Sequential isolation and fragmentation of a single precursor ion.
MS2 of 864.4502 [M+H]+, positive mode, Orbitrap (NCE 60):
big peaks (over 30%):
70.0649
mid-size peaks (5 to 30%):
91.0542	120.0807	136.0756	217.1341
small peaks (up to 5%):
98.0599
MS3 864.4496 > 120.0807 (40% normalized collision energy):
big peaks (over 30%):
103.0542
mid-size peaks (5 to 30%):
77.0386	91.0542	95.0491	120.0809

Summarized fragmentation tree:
C44H62N7O11+ -(C36H52N6O11)-> C8H10N+
Proposed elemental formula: C44H61N7O11. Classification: Amino acids, peptides, and analogues. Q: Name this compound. H-Tyr-Pro-Phe-Val-Glu-Pro-Ile-OH. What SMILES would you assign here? CCC(C)C(NC(=O)C1CCCN1C(=O)C(CCC(=O)O)NC(=O)C(NC(=O)C(Cc1ccccc1)NC(=O)C1CCCN1C(=O)C(N)Cc1ccc(O)cc1)C(C)C)C(=O)O.
